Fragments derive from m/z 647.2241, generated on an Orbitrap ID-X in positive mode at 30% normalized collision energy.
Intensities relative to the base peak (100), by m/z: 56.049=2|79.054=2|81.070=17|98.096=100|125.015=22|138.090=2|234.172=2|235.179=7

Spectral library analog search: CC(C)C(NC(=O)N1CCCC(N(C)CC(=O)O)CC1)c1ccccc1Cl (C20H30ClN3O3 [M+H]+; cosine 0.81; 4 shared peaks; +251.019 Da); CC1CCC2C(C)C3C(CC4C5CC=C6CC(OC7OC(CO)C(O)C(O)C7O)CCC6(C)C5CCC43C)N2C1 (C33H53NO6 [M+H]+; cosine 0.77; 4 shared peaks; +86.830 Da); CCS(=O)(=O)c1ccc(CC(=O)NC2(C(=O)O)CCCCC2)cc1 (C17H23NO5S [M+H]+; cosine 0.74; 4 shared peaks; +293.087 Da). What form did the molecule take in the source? [M+H]+. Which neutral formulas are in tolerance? C30H39ClN6O4S2 (+0.9 ppm), C28H47Cl2F2N2O2PS2 (+1.0 ppm), C27H35Cl2F3N8O3 (+1.1 ppm), C26H37F2N6O7PS (+2.8 ppm); 496 CHNOPSFCl formulas within 5 ppm. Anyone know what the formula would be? C30H39ClN6O4S2. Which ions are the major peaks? 125.015 C7H6Cl+, 98.096 C6H12N+, 81.070 C6H9+. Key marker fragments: 125.015 = chlorobenzyl. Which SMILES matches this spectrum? CNc1nccc(CN(C2CCC(N)CC2)S(=O)(=O)c2ccc(S(=O)(=O)N(Cc3ccc(Cl)cc3)C3CCCC3)cc2)n1. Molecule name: Deltasonamide 2.
